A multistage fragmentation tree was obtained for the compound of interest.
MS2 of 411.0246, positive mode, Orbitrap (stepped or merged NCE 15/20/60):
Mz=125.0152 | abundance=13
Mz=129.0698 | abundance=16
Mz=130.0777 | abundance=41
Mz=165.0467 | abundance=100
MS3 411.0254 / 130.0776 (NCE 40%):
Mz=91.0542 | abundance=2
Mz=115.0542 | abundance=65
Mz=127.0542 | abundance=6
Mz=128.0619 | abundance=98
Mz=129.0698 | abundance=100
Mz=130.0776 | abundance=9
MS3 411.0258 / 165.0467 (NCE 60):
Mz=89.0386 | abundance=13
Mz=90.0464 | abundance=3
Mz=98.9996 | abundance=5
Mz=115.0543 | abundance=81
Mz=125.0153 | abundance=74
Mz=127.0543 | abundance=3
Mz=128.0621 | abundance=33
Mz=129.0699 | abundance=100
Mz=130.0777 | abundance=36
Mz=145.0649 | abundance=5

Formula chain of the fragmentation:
C19H18Cl3N2S+, minus C9H8Cl3N2S gives C10H10+
C19H18Cl3N2S+, minus C9H8Cl2N2S gives C10H10Cl+
adduct: [M+H]+
formula: C19H17Cl3N2S
smiles: Clc1ccc(CCC(Cn2ccnc2)Sc2c(Cl)cccc2Cl)cc1
name: Butoconazole
